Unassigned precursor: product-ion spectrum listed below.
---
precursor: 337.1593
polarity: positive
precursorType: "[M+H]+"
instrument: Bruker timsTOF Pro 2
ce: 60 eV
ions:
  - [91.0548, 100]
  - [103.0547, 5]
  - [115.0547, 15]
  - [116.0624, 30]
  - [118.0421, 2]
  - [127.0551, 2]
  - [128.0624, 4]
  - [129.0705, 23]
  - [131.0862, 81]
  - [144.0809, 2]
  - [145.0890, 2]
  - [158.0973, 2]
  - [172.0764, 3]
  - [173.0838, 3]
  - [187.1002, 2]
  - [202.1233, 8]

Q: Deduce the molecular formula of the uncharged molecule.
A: C17H24N2O3S
Q: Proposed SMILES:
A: Cc1ccccc1C1(C(=O)NCCN2CCS(=O)(=O)CC2)CC1
